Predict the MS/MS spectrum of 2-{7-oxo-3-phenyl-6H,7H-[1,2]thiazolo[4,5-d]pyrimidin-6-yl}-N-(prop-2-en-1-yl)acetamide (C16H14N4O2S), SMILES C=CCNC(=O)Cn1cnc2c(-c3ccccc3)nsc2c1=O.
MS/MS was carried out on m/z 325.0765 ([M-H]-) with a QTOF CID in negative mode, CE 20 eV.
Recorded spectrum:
- DOMINANT [above 30% of base peak]: 242.0395 [C12H8N3OS-]
- INTERMEDIATE [5-30%]: 199.0335 228.0246 [C11H6N3OS-]
- MINOR [below 5%]: 325.0767 [C16H13N4O2S-]
Ion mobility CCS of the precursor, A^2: 172.3
